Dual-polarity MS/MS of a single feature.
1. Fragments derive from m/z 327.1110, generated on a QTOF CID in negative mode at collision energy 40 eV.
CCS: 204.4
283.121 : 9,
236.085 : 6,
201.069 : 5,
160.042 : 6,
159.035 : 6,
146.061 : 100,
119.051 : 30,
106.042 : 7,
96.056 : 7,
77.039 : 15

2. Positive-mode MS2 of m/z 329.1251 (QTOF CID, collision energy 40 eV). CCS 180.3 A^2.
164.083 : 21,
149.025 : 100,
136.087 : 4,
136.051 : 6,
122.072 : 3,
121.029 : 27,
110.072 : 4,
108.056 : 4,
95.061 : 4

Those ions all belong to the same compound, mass 328.1183 from 327.1110 as [M-H]-; 328.1178 from 329.1251 as [M+H]+.
formula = C16H16N4O4
fragments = from the [M-H]- precursor, 283.121 C15H15N4O2-; 236.085 C14H10N3O-; 106.042 C5H4N3-; 96.056 C4H6N3-; 77.039 C6H5-
smiles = Cn1cc(N2CCC(NC(=O)c3ccc(C(=O)O)cc3)C2=O)cn1
